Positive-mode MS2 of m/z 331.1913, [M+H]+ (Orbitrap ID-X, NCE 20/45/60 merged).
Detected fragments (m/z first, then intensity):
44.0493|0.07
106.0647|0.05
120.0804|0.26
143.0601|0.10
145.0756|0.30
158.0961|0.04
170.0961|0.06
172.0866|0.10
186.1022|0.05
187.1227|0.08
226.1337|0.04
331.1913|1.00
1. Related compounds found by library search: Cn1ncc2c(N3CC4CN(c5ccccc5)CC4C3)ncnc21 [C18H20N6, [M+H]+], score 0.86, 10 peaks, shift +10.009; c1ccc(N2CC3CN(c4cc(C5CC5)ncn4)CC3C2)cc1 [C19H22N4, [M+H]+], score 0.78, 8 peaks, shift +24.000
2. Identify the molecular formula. C21H22N4
3. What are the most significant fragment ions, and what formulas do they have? 187.1227 C12H15N2+, 186.1022 C11H12N3+, 172.0866 C10H10N3+, 170.0961 C12H12N+, 145.0756 C9H9N2+, 143.0601 C9H7N2+, 120.0804 C8H10N+, 44.0493 C2H6N+
4. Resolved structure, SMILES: Cc1nc2ccccc2nc1N1CC2CN(c3ccccc3)CC2C1
